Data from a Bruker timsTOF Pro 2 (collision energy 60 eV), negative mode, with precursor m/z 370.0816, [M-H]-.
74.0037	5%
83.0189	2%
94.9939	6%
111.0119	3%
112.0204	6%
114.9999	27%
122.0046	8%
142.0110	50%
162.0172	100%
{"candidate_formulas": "C16H13F4N3O3 (-1.2 ppm), C8H14F5N5O6 (+6.6 ppm), C17H20F2NO2PS (-8.5 ppm); 133 CHNOPSFCl formulas within 10 ppm", "formula": "C16H13F4N3O3", "fragments": "162.0172 C6H3F3NO-, 142.0110 C6H2F2NO-, 122.0046 C6HFNO-", "smiles": "O=C(c1cc(F)cnc1O)N1CCC(Oc2ccc(C(F)(F)F)cn2)C1"}
